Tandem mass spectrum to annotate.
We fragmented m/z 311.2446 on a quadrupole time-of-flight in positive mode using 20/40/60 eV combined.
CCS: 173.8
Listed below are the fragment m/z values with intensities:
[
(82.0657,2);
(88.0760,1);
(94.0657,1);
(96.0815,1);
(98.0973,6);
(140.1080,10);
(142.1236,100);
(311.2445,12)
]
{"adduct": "[M+H]+", "formula": "C16H30N4O2", "smiles": "CN(Cc1noc(C(C)(C)C)n1)CC1CCN(CCO)CC1"}
